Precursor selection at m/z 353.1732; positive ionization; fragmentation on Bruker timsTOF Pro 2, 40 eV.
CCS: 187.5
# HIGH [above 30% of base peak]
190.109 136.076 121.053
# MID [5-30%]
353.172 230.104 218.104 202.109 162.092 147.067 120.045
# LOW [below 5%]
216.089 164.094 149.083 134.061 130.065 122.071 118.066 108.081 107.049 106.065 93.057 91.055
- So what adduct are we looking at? [M+H]+
- what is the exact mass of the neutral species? 352.1648
- Precursor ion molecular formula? C18H21N6O2+
- For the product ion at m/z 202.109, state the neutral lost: C8H9NO2
- Chemical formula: C18H20N6O2
- Predicted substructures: lactam, methoxy, aniline nitrogen, benzene ring, pyrazole, pyrimidine
- Tentative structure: COc1ccccc1N1CCC(Nc2nc(C)nc3c2cnn3C)C1=O
